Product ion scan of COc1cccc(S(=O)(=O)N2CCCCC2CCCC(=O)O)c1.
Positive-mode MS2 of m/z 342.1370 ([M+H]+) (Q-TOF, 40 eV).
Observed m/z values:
strong (>30%): 107.050 [C7H7O+] 77.039 [C6H5+]
medium (5-30%): 171.011 [C7H7O3S+] 137.097 [C9H13O+] 95.086 [C7H11+] 92.026 [C6H4O+] 91.055 [C7H7+]
weak (<5%): 240.069 [C11H14NO3S+] 152.110 152.106 [C9H14NO+] 124.113 [C8H14N+] 109.052 [C6H7NO+] 84.082 [C5H10N+] 79.055 [C6H7+]
CCS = 170.6
